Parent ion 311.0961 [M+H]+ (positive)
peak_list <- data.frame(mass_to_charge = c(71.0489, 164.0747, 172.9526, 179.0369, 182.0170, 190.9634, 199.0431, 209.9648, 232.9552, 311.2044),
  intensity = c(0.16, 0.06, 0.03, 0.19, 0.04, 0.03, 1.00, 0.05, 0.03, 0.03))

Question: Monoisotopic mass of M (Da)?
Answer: 310.0884
Question: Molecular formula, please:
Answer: C15H16ClFN2O2
Question: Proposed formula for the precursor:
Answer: C15H17ClFN2O2+
Question: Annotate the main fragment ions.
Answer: 199.0431 C9H9ClFN2+, 179.0369 C9H8ClN2+, 164.0747 C9H9FN2+, 71.0489 C4H7O+
Question: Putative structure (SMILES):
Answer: Fc1cccc(Cl)c1CCc1noc(CC2CCCO2)n1
Question: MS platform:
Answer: Orbitrap ID-X
Question: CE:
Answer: NCE 20
